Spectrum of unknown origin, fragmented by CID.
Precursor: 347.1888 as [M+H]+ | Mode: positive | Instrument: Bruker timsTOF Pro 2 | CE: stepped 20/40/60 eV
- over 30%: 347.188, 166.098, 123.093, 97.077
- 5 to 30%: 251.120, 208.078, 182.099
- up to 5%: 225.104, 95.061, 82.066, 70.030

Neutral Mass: 346.1805
Precursor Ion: C18H24FN4O2+
Fragments: 251.120 C13H16FN2O2+, 208.078 C11H11FNO2+, 97.077 C5H9N2+
Formula: C18H23FN4O2
Rdbe: 9
Groups: urea, benzene ring, morpholine, pyrazole, aryl fluoride
Name: N-[1-(1,3-dimethyl-1H-pyrazol-4-yl)ethyl]-2-(2-fluorophenyl)morpholine-4-carboxamide
Smiles: Cc1nn(C)cc1C(C)NC(=O)N1CCOC(c2ccccc2F)C1
